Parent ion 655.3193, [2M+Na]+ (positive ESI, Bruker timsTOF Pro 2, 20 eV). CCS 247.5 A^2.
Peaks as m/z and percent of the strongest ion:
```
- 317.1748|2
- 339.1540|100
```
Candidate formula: C15H20N6O2. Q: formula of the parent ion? C30H40N12NaO4+.
